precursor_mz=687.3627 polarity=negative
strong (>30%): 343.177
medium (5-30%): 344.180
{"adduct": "[2M-H]-", "formula": "C18H24N4O3", "precursor_ion": "C36H47N8O6-", "instrument": "Bruker timsTOF Pro 2", "collision_energy": "20 eV", "ccs": "262.1"}
